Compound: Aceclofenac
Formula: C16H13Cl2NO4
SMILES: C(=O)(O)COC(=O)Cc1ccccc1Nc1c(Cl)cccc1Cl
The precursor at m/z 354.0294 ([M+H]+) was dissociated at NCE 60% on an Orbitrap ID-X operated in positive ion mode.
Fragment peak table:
peak 180.0811 26 "C13H10N+"
peak 214.0421 999 "C13H9ClN+"
peak 215.0498 151
